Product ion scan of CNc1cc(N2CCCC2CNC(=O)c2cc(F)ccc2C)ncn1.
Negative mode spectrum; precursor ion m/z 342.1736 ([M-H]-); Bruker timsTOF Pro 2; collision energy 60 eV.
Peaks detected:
65.0147|7; 89.0392|73 <C7H5->; 91.0287|6 <C5H3N2->; 102.0381|10; 108.0440|52 <C6H6NO->; 109.0455|100 <C7H6F->; 121.0514|13 <C5H5N4->; 123.0679|91 <C5H7N4->
135.0669|14 <C6H7N4->; 176.0268|7; 189.1127|5 <C10H13N4->
CCS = 183.5
